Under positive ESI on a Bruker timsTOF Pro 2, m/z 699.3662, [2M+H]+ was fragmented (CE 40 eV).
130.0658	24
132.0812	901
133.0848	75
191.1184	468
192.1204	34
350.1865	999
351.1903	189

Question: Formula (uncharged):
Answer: C21H23N3O2
Question: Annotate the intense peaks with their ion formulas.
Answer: 350.1865 C21H24N3O2+, 191.1184 C11H15N2O+, 132.0812 C9H10N+
Question: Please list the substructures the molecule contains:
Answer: amide, secondary amine, benzene ring
Question: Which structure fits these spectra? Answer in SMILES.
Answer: CC(=O)N1CCCc2cc(NC(=O)C3Cc4ccccc4CN3)ccc21
